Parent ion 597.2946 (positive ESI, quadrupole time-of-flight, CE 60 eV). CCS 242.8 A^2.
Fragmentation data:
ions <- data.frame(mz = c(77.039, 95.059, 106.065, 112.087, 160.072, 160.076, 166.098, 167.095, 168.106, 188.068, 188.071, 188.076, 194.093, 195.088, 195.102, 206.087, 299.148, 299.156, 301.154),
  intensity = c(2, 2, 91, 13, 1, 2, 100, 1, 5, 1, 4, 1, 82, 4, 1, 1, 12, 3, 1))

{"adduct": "[2M+H]+", "formula": "C16H18N4O2", "smiles": "Cc1n[nH]c(C)c1NC(=O)C1CC(=O)N(c2ccccc2)C1", "name": "N-(3,5-dimethyl-1H-pyrazol-4-yl)-5-oxo-1-phenylpyrrolidine-3-carboxamide"}
